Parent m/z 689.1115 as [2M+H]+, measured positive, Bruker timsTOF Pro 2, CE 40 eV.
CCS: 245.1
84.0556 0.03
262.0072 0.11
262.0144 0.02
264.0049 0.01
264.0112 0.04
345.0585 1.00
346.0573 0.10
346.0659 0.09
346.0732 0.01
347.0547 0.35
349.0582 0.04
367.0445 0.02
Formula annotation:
C13H14ClFN4O2S
Which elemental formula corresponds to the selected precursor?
C26H29Cl2F2N8O4S2+
Which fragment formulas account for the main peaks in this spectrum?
84.0556 C3H6N3+
double_bond_equivalents:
8
Canonical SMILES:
Cn1cnnc1C1CCCN1S(=O)(=O)c1ccc(Cl)cc1F
